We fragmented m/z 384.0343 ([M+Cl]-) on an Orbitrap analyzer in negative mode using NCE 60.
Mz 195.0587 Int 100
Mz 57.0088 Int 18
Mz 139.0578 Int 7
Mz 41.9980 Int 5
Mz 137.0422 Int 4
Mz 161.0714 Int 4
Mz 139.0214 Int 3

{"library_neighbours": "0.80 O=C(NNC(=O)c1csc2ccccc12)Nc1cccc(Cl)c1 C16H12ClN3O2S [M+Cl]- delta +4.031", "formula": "C16H16ClN3O2S", "fragments": "57.0088 CHN2O-, 41.9980 CNO-", "rdbe": "10", "groups": "amide; urea; benzene ring; thiophene; aryl chloride", "smiles": "c1(NC(=O)NNC(=O)c2csc3c2CCCC3)cccc(Cl)c1"}
